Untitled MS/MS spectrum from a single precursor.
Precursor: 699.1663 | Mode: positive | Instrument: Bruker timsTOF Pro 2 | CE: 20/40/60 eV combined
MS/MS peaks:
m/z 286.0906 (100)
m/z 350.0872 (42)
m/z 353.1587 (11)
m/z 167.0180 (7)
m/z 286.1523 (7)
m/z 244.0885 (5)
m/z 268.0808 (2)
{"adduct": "[2M+H]+", "neutral_mass": "349.0806", "precursor_ion": "C34H39N2O6S4+", "fragments": "350.0872 C17H20NO3S2+; 286.0906 C16H16NO2S+", "formula": "C17H19NO3S2", "rdbe": "9", "groups": "amide, benzene ring, thiophene", "smiles": "Cc1c(CS(C)=O)cccc1NC(=O)c1cc2c(s1)CCOC2"}
